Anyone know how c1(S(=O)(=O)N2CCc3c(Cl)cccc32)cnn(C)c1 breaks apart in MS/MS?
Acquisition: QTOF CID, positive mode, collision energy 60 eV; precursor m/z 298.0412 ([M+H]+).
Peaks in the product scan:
81.045 57
82.054 67
89.038 7
90.047 6
116.050 13
117.058 99
152.027 100
